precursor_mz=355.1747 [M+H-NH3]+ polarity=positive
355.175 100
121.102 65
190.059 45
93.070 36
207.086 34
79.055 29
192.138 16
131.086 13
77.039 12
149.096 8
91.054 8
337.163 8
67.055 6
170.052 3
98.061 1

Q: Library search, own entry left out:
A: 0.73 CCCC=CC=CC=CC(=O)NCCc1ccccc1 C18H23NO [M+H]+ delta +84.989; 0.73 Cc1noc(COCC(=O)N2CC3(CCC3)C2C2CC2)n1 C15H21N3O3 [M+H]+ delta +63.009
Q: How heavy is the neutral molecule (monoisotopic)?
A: 371.1933
Q: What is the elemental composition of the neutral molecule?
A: C17H24F3N5O
Q: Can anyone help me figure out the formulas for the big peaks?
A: 207.086 C7H10F3N4+, 190.059 C7H7F3N3+, 121.102 C9H13+, 93.070 C7H9+, 79.055 C6H7+
Q: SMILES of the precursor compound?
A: NC1C2CCCC1CC(C(=O)NCCNc1nccc(C(F)(F)F)n1)C2
Q: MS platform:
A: Bruker timsTOF Pro 2
Q: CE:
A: 20/40/60 eV combined
Q: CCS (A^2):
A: 185.7
